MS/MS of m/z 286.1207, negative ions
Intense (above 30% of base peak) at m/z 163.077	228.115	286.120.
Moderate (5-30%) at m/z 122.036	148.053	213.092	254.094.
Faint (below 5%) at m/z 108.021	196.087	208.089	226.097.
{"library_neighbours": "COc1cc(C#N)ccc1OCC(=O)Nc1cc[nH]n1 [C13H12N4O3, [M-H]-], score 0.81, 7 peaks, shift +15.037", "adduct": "[M-H]-", "formula": "C15H17N3O3", "fragments": "228.115 C13H14N3O-; 163.077 C10H11O2-; 122.036 C5H4N3O-", "groups": "amide; methoxy; benzene ring; pyrazole", "name": "2-[2-methoxy-4-(prop-2-en-1-yl)phenoxy]-N-(1H-pyrazol-3-yl)acetamide", "smiles": "C=CCc1ccc(OCC(=O)Nc2cc[nH]n2)c(OC)c1", "instrument": "Bruker timsTOF Pro 2", "collision_energy": "20 eV", "ccs": "172.0"}
